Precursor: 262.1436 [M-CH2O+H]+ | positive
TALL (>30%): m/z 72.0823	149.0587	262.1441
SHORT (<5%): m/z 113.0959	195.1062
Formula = C16H21NO4
Smiles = O=C(O)CC1CCN(Cc2ccc3c(c2)OCCO3)CC1
Instrument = Bruker timsTOF Pro 2
Collision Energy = 20 eV
Ccs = 161.5
